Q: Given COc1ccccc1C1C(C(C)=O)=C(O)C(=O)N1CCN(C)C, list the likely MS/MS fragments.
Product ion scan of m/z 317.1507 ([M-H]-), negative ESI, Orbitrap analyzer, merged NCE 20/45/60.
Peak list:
MAJOR (over 30%): [133.0651 [C9H9O-],317.1507]
MODERATE (5 to 30%): [145.0287 [C9H5O2-],146.0365 [C9H6O2-],287.1029 [C15H15N2O4-]]
MINOR (up to 5%): [131.0495 [C9H7O-],175.0756 [C11H11O2-],188.0471 [C11H8O3-]]
